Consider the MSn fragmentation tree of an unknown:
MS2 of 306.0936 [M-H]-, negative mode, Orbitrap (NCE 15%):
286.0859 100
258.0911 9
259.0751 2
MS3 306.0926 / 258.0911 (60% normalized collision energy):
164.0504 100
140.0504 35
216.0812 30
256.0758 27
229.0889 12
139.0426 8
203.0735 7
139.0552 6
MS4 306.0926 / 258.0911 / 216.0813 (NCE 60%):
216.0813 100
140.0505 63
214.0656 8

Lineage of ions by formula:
C19H13FNO2-, minus CHFO gives C18H12NO-, minus C2H2O gives C16H10N-
Formula: C19H14FNO2
Smiles: N#CCc1ccccc1C#Cc1ccc(CCC(=O)O)c(F)c1
